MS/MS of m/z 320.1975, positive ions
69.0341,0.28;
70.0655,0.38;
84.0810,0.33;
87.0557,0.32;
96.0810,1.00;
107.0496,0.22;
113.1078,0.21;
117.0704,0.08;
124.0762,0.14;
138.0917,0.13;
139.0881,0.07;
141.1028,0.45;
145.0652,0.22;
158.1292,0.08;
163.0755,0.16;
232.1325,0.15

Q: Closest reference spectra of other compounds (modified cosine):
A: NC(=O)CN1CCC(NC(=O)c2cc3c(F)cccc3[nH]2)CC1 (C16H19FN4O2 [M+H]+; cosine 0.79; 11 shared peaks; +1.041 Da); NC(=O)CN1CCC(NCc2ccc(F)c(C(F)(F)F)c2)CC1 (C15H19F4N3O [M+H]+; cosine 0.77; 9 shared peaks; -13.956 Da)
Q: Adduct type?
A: [M+H]+
Q: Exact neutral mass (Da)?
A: 319.1896
Q: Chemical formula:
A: C17H25N3O3
Q: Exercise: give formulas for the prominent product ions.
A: 141.1028 C7H13N2O+; 96.0810 C6H10N+; 70.0655 C4H8N+
Q: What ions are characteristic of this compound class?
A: 84.0810 = tetrahydropyridinium (piperidine type)
Q: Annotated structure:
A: NC(=O)CN1CCC(NC(=O)CCCOc2ccccc2)CC1
Q: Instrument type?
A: Bruker timsTOF Pro 2
Q: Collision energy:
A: 40 eV
Q: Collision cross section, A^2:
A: 174.3
